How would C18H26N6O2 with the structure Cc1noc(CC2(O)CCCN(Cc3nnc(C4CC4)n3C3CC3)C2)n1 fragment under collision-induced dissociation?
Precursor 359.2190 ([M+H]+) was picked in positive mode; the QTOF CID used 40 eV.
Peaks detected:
96.0812 (12) 112.0761 (98) 150.1031 (25) 180.1139 (17) 192.1135 (12) 210.1244 (100)
CCS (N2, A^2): 187.2
